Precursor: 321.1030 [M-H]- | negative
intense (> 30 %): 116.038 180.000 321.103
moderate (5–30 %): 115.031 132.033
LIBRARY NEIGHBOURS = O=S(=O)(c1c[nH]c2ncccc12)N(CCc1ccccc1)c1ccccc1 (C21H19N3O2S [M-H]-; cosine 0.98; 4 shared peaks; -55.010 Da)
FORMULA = C14H18N4O3S
GROUPS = lactam, sulfonamide, pyridine, piperazine
SMILES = CN1CCN(S(=O)(=O)c2c[nH]c3ncccc23)C(C)(C)C1=O
INSTRUMENT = Bruker timsTOF Pro 2
COLLISION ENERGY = 20/40/60 eV combined
CCS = 170.7
